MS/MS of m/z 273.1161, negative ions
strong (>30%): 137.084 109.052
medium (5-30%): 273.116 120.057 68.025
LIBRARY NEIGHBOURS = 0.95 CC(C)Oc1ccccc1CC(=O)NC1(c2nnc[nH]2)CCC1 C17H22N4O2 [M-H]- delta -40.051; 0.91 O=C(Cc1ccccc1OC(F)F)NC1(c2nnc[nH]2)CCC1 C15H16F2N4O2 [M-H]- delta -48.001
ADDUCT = [M-H]-
CANDIDATE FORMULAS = C6H17ClF2N8 (+0.4 ppm), C14H15FN4O (+1.4 ppm), C14H23FS2 (+3.1 ppm); 21 CHNOPSFCl formulas within 10 ppm
FORMULA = C14H15FN4O
FRAGMENTS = 137.084 C6H9N4-; 120.057 C6H6N3-; 109.052 C4H5N4-; 68.025 C2H2N3-
NAME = 2-(4-fluorophenyl)-N-[1-(4H-1,2,4-triazol-3-yl)cyclobutyl]acetamide
SMILES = O=C(Cc1ccc(F)cc1)NC1(c2nnc[nH]2)CCC1
INSTRUMENT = Bruker timsTOF Pro 2
COLLISION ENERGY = stepped 20/40/60 eV
CCS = 167.2
